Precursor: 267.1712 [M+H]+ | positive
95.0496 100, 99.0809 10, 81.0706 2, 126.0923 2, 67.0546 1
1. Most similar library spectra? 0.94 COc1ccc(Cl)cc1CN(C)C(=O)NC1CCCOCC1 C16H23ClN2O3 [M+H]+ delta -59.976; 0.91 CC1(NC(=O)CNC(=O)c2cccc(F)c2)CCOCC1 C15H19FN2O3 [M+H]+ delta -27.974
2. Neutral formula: C14H22N2O3
3. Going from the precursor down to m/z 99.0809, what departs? C8H12N2O2
4. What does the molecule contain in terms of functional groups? urea; furan
5. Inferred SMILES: CC(c1ccco1)N(C)C(=O)NCC1CCOCC1
6. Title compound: 3-[1-(furan-2-yl)ethyl]-3-methyl-1-[(oxan-4-yl)methyl]urea
7. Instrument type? Bruker timsTOF Pro 2
8. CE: 40 eV
9. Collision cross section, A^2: 159.6
